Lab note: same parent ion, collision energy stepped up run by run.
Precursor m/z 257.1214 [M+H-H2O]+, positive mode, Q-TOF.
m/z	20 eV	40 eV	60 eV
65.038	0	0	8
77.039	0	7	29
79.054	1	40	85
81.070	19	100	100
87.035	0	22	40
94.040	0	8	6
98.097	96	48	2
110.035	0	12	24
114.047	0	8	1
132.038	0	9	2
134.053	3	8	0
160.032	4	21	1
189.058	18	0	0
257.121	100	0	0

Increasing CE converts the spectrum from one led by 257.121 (C11H15F2N4O+) to one led by 81.070 (C6H9+).
Which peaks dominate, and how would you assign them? 189.058 C6H7F2N4O+; 160.032 C5H4F2N3O+; 110.035 C4H4N3O+; 98.097 C6H12N+; 81.070 C6H9+; 79.054 C6H7+; 77.039 C6H5+. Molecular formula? C11H16F2N4O2. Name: 1-[1-(difluoromethyl)-1H-pyrazol-4-yl]-3-{[(1R,2S)-2-hydroxycyclopentyl]methyl}urea. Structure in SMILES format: O=C(NCC1CCCC1O)Nc1cnn(C(F)F)c1.
